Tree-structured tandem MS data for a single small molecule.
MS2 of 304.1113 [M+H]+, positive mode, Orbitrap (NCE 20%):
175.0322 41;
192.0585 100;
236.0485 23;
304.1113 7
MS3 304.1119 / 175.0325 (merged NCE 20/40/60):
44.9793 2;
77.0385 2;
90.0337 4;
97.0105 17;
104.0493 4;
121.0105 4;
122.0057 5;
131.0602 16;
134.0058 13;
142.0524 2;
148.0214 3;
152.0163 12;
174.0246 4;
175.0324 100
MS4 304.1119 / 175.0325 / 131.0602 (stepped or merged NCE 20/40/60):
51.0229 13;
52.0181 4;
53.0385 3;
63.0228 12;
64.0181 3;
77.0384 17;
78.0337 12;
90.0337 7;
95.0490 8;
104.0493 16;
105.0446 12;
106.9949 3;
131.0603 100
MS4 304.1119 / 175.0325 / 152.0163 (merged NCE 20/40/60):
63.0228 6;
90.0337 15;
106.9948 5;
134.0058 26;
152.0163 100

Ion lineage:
C15H18N3O2S+, minus C6H11NO2 gives C9H7N2S+, minus CS gives C8H7N2+
1. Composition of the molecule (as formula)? C15H17N3O2S
2. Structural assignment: O=C(NCc1nccnc1-c1ccsc1)OC1CCCC1
